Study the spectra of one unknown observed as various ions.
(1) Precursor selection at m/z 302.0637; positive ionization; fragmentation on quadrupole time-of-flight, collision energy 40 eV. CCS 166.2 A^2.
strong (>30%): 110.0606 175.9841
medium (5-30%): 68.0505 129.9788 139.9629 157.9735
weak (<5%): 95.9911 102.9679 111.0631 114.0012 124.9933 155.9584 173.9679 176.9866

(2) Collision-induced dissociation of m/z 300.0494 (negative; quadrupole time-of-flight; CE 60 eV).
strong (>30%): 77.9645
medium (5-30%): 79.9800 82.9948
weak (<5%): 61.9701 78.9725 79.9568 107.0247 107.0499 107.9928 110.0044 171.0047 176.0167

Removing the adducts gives 301.0564 from 302.0637 as [M+H]+, 301.0567 from 300.0494 as [M-H]-.
- Formula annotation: C11H15N3O3S2
- Top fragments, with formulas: from the [M+H]+ precursor, 175.9841 C5H6NO2S2+; 139.9629 C5H2NS2+; 129.9788 C4H4NS2+; 110.0606 C6H8NO+; 68.0505 C4H6N+
- Translate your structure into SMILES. Cc1noc(C)c1CNCc1ccsc1S(N)(=O)=O
